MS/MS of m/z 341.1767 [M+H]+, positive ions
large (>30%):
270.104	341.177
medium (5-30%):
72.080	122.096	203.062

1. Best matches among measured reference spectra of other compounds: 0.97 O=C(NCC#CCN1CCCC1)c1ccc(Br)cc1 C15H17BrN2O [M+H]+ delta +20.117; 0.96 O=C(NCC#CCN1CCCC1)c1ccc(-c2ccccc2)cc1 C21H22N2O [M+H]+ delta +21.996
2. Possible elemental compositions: C11H25FN6O3S (+0.4 ppm), C12H29N4O3PS (-1.1 ppm), C19H21FN4O (-1.5 ppm), C14H24N6O2S (+3.8 ppm); 23 CHNOPSFCl formulas within 5 ppm
3. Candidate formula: C19H21FN4O
4. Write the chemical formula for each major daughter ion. 270.104 C15H13FN3O+; 203.062 C11H8FN2O+; 122.096 C8H12N+; 72.080 C4H10N+
5. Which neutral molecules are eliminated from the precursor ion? C4H9N (pyrrolidine) to 270.104
6. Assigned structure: Cn1nc(-c2ccc(F)cc2)cc1C(=O)NCC#CCN1CCCC1
7. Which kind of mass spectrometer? Orbitrap ID-X
8. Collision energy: NCE 20%
